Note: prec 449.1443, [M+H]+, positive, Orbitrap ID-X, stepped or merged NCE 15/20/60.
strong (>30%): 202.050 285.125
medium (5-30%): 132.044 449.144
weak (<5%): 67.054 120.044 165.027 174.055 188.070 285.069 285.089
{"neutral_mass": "448.1358", "precursor_ion": "C21H20F3N4O4+", "fragments": "202.050 C11H8NO3+; 132.044 C8H6NO+", "formula": "C21H19F3N4O4", "rdbe": "13", "groups": "amide; imide; benzene ring; piperidine; pyrimidine; trifluoromethyl", "smiles": "O=C(c1ccc(N2C(=O)CCC2=O)cc1)N1CCC(Oc2nccc(C(F)(F)F)n2)CC1"}
